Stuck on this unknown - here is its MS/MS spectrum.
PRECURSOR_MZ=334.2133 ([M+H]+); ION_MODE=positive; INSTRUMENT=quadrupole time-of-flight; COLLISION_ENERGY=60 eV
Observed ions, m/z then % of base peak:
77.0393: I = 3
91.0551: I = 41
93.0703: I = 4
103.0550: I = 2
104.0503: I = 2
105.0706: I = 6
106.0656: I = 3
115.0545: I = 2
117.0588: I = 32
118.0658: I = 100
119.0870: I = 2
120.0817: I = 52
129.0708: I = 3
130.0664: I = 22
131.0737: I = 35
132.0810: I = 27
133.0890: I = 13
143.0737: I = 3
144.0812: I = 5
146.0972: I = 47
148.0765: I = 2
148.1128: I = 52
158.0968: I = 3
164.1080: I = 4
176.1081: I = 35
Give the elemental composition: C18H27N3O3. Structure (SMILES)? C1CN(c2ccccc2CNC(=O)NC2CC(OCC)C2)CCO1. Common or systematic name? 1-{[2-(morpholin-4-yl)phenyl]methyl}-3-[(1r,3r)-3-ethoxycyclobutyl]urea.
